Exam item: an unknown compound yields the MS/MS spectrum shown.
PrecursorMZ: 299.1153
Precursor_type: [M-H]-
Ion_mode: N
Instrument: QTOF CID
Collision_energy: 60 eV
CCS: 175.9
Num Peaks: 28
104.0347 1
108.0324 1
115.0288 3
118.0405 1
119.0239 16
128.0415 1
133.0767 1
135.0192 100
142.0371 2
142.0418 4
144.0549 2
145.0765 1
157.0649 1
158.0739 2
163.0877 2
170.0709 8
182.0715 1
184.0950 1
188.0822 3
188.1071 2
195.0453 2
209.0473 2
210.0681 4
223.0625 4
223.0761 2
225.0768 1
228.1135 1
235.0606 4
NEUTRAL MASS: 300.1222
PRECURSOR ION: C15H15N4O3-
FRAGMENTS: 210.0681 C12H8N3O-; 170.0709 C10H8N3-; 142.0418 C8H4N3-; 135.0192 C6H3N2O2-; 119.0239 C6H3N2O-
FORMULA: C15H16N4O3
RDBE: 10
GROUPS: amide; pyridine; morpholine
SMILES: O=C(Nc1ncccc1O)c1ccc(N2CCOCC2)nc1
